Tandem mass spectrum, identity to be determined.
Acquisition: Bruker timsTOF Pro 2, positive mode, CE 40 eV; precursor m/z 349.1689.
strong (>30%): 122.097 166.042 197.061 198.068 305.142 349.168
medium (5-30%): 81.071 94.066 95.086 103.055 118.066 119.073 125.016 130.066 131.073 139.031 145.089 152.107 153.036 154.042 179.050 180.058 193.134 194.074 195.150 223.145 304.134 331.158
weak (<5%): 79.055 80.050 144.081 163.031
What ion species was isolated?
[M+H]+
Monoisotopic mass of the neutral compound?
348.1605
Which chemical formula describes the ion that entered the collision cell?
C19H26ClN2O2+
Assign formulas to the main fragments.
305.142 C17H22ClN2O+; 304.134 C17H21ClN2O+; 198.068 C10H13ClNO+; 180.058 C10H11ClN+; 166.042 C9H9ClN+; 154.042 C8H9ClN+; 139.031 C8H8Cl+; 122.097 C8H12N+
m/z 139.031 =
C8H8Cl+
Which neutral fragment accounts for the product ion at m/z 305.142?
C2H4O
Composition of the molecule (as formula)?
C19H25ClN2O2
How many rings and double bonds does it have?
8
Structural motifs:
tertiary amine, nitrile, benzene ring, morpholine, aryl chloride
In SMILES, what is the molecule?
N#CC1(CCCN2CCOC(c3cccc(Cl)c3)C2)CCOCC1
